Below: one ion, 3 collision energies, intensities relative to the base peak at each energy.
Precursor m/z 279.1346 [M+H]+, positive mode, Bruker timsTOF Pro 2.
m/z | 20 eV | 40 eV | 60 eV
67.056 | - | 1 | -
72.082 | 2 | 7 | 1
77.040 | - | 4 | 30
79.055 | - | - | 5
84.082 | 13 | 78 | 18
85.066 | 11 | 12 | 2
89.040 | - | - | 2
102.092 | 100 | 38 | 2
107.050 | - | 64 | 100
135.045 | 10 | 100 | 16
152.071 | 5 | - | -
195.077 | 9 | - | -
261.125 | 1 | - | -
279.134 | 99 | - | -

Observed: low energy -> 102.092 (C5H12NO+) base peak; high energy -> 107.050 (C7H7O+) base peak.
Question: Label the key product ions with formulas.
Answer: 135.045 C8H7O2+; 107.050 C7H7O+; 102.092 C5H12NO+; 85.066 C5H9O+; 84.082 C5H10N+; 77.040 C6H5+
Question: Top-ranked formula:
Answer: C14H18N2O4
Question: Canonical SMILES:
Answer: CC1OCCC1NC(=O)NCc1ccc(C(=O)O)cc1
